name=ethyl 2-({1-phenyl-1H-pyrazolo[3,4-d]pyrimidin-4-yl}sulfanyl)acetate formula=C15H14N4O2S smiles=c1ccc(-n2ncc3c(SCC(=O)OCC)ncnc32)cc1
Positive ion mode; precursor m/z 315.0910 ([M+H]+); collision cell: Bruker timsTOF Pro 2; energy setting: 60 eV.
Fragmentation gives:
**strong (30-100%)** 141.046 168.056 116.051 195.068
**medium (5-30%)** 89.040 129.046 114.035 212.028
